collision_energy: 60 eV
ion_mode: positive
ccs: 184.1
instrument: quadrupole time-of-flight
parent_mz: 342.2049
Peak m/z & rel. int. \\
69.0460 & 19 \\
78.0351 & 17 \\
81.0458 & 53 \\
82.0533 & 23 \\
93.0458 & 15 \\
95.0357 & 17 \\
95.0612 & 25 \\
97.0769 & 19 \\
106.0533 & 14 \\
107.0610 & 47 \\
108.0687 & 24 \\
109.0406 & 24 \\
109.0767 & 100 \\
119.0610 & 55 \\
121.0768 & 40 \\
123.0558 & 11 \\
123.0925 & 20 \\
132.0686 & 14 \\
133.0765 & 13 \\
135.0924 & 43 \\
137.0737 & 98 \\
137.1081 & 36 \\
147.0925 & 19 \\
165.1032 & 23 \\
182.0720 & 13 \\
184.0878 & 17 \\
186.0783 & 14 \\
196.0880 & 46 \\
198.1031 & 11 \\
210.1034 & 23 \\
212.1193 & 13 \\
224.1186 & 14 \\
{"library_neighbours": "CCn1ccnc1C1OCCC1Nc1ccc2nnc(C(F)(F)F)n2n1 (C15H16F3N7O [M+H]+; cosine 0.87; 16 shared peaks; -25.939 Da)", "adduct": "[M+H]+", "neutral_mass": "341.1964", "formula": "C17H23N7O", "fragments": "137.0737 C7H9N2O+; 119.0610 C7H7N2+; 109.0767 C6H9N2+", "rdbe": "10", "smiles": "CCCc1cc(NC2CCOC2c2nccn2CC)n2ncnc2n1"}
